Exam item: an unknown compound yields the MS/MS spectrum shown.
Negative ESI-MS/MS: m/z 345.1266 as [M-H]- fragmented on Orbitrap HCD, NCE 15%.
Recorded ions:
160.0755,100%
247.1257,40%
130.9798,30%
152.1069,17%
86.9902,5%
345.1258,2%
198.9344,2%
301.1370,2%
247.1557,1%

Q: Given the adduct [M-H]-, what is the neutral mass? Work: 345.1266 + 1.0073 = 346.1339 Da.
Got 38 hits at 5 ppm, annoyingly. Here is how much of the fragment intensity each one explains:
C12H23N6O2PS -0.6 ppm, 82%
C18H22N2O3S -3.6 ppm, 98%
C9H24FN6O3PS -3.9 ppm, 97%
Going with C18H22N2O3S here - most fragments fit it, -3.6 ppm off, RDBE 9.
Annotated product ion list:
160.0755 C10H10NO-, loss of C8H11NO2S
152.1069 C9H14NO-, loss of C9H7NO2S
130.9798 C4H3O3S-, loss of C14H18N2
86.9902 C3H3OS-, loss of C15H18N2O2
Fragment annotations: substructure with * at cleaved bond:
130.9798 *SC(CC(=O)O)C(*)=O
The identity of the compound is Cc1ccc(N=C2SC(CC(=O)O)C(=O)N2C2CCCCC2)cc1, formula C18H22N2O3S.
